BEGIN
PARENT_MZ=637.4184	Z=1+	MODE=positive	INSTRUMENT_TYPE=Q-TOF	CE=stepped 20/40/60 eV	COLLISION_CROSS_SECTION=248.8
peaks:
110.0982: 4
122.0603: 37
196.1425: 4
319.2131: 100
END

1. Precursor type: [2M+H]+
2. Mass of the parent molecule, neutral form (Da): 318.2056
3. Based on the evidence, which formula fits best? C17H26N4O2
4. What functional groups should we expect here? amide; tertiary amine; piperidine; pyrrolidine
5. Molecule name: 1-[1-(1,5-dimethyl-1H-pyrrole-2-carbonyl)piperidin-4-yl]pyrrolidine-2-carboxamide
6. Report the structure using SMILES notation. Cc1ccc(C(=O)N2CCC(N3CCCC3C(N)=O)CC2)n1C
